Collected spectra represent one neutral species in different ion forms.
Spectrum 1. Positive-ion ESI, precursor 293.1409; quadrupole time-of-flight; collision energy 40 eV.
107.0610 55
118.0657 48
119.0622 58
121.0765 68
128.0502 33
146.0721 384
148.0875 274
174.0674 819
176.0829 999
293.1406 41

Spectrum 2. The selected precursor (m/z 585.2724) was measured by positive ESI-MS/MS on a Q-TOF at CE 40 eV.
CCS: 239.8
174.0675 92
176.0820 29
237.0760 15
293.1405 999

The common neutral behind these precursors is 292.1336 from 293.1409 as [M+H]+; 292.1326 from 585.2724 as [2M+H]+.
Elemental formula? C17H16N4O
MS2 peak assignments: from the [M+H]+ precursor, 176.0829 C9H10N3O+; 174.0674 C9H8N3O+; 148.0875 C8H10N3+; 146.0721 C8H8N3+; 118.0657 C8H8N+
Name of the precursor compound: 1-{1,3-dimethyl-1H-pyrazolo[3,4-b]pyridine-5-carbonyl}-2,3-dihydro-1H-indole
Structure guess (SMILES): Cc1nn(C)c2ncc(C(=O)N3CCc4ccccc43)cc12
